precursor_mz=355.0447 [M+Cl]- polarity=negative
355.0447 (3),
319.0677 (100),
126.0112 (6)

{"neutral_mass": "320.0750", "formula": "C16H17ClN2OS", "neutral_losses": "ClH (hydrogen chloride) to 319.0677", "groups": "methoxy, aniline nitrogen, benzene ring, aryl chloride", "smiles": "COc1ccc(CCNC(=S)Nc2cccc(Cl)c2)cc1", "name": "1-(3-chlorophenyl)-3-[2-(4-methoxyphenyl)ethyl]thiourea", "instrument": "Orbitrap ID-X", "collision_energy": "NCE 15"}
